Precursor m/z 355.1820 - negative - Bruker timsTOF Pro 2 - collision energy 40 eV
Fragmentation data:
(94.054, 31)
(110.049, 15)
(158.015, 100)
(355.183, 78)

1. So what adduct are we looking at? [M-H]-
2. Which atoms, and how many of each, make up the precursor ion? C16H27N4O3S-
3. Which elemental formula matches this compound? C16H28N4O3S
4. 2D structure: COC1CCCC1NC1CCN(S(=O)(=O)c2c(C)n[nH]c2C)CC1
